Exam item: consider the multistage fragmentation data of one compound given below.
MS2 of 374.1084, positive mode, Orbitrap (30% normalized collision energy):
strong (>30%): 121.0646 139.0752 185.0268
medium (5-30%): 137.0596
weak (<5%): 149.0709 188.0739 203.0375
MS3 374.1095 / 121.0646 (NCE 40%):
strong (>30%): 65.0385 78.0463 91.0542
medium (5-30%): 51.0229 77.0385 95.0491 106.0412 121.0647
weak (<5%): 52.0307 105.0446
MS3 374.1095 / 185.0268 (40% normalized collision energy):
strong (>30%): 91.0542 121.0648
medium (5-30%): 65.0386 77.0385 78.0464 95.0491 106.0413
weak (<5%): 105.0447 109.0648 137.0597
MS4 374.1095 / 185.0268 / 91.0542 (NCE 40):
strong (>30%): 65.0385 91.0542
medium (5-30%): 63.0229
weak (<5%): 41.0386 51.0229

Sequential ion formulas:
C16H24NO5S2+, minus C8H15NO4S2 gives C8H9O+
C16H24NO5S2+, minus C8H15NO2S gives C8H9O3S+, minus CH2O3S gives C7H7+
Determine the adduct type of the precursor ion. [M+H]+. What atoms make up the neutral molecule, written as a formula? C16H23NO5S2. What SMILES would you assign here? COc1ccc(S(=O)(=O)N2CCCC3(CCS(=O)(=O)C3)C2)c(C)c1.
